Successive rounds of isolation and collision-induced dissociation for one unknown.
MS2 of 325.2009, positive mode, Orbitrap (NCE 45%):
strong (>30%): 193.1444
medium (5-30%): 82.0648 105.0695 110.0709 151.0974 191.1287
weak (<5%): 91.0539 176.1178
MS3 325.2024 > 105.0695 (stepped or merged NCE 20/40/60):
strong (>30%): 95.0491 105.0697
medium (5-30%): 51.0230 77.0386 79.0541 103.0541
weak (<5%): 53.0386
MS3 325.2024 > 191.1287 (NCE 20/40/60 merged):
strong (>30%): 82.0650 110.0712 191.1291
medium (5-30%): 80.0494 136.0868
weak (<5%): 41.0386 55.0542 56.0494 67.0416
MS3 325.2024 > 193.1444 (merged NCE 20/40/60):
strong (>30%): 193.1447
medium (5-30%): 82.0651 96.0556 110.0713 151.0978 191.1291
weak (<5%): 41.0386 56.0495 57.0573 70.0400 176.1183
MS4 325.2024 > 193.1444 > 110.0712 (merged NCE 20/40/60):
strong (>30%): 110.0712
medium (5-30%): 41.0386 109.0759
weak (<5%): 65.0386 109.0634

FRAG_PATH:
C19H25N4O+ -(C11H16N4O)-> C8H9+
C19H25N4O+ -(C9H10O)-> C10H15N4+
C19H25N4O+ -(C9H8O)-> C10H17N4+ -(C5H9N)-> C5H8N3+
- Determine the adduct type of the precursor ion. [M+H]+
- Composition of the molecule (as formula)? C19H24N4O
- Proposed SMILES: O=C(CCc1ccccc1)N1CCC(c2nncn2C2CC2)CC1
